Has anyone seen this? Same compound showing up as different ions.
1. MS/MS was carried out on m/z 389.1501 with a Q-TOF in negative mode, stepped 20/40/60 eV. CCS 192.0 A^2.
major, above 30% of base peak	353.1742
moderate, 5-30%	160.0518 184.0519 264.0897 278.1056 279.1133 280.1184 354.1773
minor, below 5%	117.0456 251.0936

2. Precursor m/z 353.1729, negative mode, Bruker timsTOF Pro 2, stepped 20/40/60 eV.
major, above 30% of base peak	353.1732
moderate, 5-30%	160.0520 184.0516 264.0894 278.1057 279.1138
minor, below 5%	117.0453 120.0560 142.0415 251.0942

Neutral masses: 354.1807 from 389.1501 as [M+Cl]-, 354.1802 from 353.1729 as [M-H]-.
Formula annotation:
C18H22N6O2
Peak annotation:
from the [M+Cl]- precursor, 353.1742 C18H21N6O2-, 278.1056 C15H12N5O-, 264.0897 C14H10N5O-, 184.0519 C10H6N3O-, 160.0518 C8H6N3O-
Deduced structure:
c1ncc(C2C(CNc3nc4ccccc4c(=O)[nH]3)OCCN2C)n1C
